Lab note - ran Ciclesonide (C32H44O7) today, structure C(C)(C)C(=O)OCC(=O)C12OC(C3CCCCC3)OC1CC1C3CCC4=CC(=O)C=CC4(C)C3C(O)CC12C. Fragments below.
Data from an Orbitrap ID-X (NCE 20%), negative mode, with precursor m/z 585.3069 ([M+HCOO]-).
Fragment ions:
mz,relative abundance
427.2108,0.07
339.1586,1.00
44.9977,0.25
